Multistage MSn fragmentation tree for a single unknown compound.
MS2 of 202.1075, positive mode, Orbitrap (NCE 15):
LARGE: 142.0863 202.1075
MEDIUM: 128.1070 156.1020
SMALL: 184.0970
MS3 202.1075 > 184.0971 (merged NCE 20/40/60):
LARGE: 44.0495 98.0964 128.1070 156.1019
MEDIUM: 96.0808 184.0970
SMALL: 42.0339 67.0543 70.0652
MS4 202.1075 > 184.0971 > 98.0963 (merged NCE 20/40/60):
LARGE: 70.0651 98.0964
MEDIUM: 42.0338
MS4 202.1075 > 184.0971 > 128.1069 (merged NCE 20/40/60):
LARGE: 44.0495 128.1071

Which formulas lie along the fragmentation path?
C9H16NO4+ -(H2O)-> C9H14NO3+ -(C3H2O3)-> C6H12N+
C9H16NO4+ -(H2O)-> C9H14NO3+ -(C2O2)-> C7H14NO+
{"adduct": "[M+H]+", "formula": "C9H15NO4", "smiles": "COC1CCCCN(CC(=O)O)C1=O"}
